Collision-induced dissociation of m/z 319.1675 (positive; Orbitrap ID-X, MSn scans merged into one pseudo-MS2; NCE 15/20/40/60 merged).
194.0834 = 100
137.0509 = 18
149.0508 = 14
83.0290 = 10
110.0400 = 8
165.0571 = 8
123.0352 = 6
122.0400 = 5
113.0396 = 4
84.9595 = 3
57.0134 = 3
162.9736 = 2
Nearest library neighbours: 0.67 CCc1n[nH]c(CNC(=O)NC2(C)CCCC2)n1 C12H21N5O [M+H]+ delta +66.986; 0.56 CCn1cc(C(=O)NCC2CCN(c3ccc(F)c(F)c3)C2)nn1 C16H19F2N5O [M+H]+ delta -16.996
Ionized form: [M+H]+
Which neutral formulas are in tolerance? C15H19FN6O (-0.7 ppm), C16H27ClO4 (+1.4 ppm), C7H21ClF2N10 (-1.6 ppm), C10H22N8O2S (+5.0 ppm); 16 CHNOPSFCl formulas within 5 ppm
Which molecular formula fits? C15H19FN6O
Interpreted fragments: 194.0834 C8H9FN5+, 165.0571 C7H6FN4+
Structural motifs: urea; benzene ring; aryl fluoride
Give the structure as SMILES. O=C(NCc1nnnn1-c1ccc(F)cc1)NC1CCCCC1
